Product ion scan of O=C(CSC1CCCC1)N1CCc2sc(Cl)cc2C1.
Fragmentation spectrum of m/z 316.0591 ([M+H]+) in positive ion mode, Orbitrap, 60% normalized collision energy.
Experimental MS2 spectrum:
m/z Intensity Ion
41.0384 6 C3H5+
46.9948 8 CH3S+
67.0538 17 C5H7+
69.0695 38 C5H9+
91.0538 3
97.0102 4 C5H5S+
104.0160 12 C3H6NOS+
109.0103 4 C6H5S+
110.0181 4 C6H6S+
111.0259 3 C6H7S+
115.0573 4 C6H11S+
121.0103 21 C7H5S+
122.0181 51 C7H6S+
125.0051 8 C6H5OS+
130.9713 12 C5H4ClS+
138.0369 7 C7H8NS+
139.0445 8 C7H9NS+
144.9869 83 C6H6ClS+
156.9869 100 C7H6ClS+
174.0137 24 C7H9ClNS+
